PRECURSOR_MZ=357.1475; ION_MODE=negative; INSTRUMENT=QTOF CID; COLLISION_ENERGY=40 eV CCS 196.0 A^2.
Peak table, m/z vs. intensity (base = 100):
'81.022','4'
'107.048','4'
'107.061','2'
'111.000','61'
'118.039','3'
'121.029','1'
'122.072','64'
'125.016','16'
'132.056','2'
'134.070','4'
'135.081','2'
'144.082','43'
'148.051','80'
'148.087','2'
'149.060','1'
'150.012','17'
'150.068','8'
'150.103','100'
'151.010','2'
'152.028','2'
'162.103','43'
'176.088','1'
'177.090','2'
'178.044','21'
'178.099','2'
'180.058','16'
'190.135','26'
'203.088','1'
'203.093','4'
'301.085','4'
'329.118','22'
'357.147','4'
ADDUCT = [M-H]-
FORMULA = C19H23ClN4O
SMILES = C(=O)(Nc1cc(C2CCC2)nn1C)N(Cc1ccc(Cl)cc1)C1CC1
